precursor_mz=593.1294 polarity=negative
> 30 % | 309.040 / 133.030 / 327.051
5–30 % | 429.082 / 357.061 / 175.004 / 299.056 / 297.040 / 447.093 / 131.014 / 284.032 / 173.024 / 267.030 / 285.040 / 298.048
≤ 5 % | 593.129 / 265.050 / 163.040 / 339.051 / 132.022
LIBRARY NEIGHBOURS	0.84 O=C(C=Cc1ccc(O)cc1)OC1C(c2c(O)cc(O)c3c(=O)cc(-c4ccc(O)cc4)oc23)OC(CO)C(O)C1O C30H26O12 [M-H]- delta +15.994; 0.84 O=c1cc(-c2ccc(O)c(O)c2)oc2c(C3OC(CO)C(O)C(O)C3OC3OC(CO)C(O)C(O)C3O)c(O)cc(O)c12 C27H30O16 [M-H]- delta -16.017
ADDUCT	[M-H]-
CANDIDATE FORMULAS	C30H26O13 (-1.1 ppm), C22H24FN8O9P (-3.6 ppm), C28H22F3N6O4P (-4.3 ppm); 477 CHNOPSFCl formulas within 5 ppm
FORMULA	C30H26O13
FRAGMENTS	327.051 C17H11O7-, 309.040 C17H9O6-, 133.030 C8H5O2-
CLASS	Phenylpropanoids and polyketides / Flavonoids
NP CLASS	Shikimates and Phenylpropanoids / Flavonoids
GROUPS	ester, phenol, alcohol, benzene ring
SMILES	O=C(C=Cc1ccc(O)cc1)OC1C(c2c(O)cc(O)c3c(=O)cc(-c4ccc(O)c(O)c4)oc23)OC(CO)C(O)C1O
NAME	Orientin-2''-O-p-trans-coumarate
MAIN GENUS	Trigonella
INSTRUMENT	Orbitrap ID-X, MSn scans merged into one pseudo-MS2
COLLISION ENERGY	merged NCE 20/30/40/60
